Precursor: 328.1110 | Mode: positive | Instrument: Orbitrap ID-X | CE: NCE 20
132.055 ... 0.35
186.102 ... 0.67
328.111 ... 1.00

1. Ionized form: [M+H]+
2. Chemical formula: C17H17N3O2S
3. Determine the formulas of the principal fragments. 186.102 C11H12N3+; 132.055 C7H6N3+
4. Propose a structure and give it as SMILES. N#Cc1cccc(N2CCC(S(=O)(=O)c3ccccc3)CC2)n1
